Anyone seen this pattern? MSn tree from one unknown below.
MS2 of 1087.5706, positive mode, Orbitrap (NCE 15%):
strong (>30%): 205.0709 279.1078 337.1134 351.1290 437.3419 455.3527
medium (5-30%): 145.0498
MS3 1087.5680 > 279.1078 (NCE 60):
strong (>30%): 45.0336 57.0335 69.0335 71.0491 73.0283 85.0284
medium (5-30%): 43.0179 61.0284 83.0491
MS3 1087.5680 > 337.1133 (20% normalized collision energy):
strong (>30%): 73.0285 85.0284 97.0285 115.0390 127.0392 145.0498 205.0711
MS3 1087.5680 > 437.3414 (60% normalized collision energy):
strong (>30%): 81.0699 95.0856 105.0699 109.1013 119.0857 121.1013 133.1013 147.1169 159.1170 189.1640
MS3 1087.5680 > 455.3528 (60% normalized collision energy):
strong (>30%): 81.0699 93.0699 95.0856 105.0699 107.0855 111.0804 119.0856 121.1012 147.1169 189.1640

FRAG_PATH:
C54H87O22+ -(C43H68O14)-> C11H19O8+
C54H87O22+ -(C41H66O12)-> C13H21O10+
C54H87O22+ -(C24H42O20)-> C30H45O2+
C54H87O22+ -(C24H40O19)-> C30H47O3+
Which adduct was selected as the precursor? [M+H]+. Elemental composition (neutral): C54H86O22. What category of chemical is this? Lipids and lipid-like molecules > Prenol lipids > Terpene glycosides. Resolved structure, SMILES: OC1C(OC2C(OC3C(OC4CCC5(C)C(CCC6(C)C5CC=C5C7CC(C)(C)CCC7(C(=O)O)CCC56C)C4(C)CO)OC(CO)C(O)C3O)OCC(O)C2O)OC(C)C(OC2OCC(O)C(OC(C)=O)C2O)C1O.
